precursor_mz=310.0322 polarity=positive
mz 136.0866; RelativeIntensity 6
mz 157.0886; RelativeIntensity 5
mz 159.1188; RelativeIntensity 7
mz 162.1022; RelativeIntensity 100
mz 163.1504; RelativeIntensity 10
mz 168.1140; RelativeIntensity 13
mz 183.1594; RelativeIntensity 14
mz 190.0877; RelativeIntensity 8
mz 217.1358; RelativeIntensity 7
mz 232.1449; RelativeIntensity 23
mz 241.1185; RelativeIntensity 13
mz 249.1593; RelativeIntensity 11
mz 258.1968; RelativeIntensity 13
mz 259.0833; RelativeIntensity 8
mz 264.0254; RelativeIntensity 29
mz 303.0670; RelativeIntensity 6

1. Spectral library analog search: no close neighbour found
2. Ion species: [M+H]+
3. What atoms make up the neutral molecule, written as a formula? C11H13ClFNO4S
4. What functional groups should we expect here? carboxylic acid; sulfonamide; benzene ring; aryl fluoride; aryl chloride
5. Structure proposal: C(C)CN(CC(=O)O)S(=O)(=O)c1ccc(F)c(Cl)c1
6. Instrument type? Bruker timsTOF Pro 2
7. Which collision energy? 20 eV
8. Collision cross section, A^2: 172.5
